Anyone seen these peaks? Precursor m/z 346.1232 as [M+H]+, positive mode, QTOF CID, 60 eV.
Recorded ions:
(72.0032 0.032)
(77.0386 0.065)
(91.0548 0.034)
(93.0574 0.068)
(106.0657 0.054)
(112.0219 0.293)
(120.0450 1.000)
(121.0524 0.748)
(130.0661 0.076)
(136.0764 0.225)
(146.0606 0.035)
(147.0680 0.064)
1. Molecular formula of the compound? C17H19N3O3S
2. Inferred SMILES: COc1ccccc1N1CC(C(=O)NCc2nc(C)cs2)CC1=O
